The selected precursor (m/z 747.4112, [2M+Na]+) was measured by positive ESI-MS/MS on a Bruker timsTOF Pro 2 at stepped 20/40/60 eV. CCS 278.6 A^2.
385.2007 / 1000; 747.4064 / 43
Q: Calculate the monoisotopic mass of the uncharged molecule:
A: 362.2107
Q: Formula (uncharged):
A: C22H26N4O
Q: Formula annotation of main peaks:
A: 385.2007 C22H26N4NaO+
